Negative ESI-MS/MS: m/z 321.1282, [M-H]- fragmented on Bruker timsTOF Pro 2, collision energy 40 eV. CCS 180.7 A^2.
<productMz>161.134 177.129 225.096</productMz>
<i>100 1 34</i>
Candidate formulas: C16H22N2O3S (+1.1 ppm), C15H24ClFO4 (+2.4 ppm), C13H23FN2O4S (-2.4 ppm), C11H17F3N6O2 (-3.2 ppm); 45 CHNOPSFCl formulas within 10 ppm. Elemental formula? C16H22N2O3S. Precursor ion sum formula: C16H21N2O3S-. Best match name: 4-tert-butyl-2,6-dimethyl-N-(4-methyl-1,2-oxazol-3-yl)benzene-1-sulfonamide. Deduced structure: Cc1conc1NS(=O)(=O)c1c(C)cc(C(C)(C)C)cc1C.
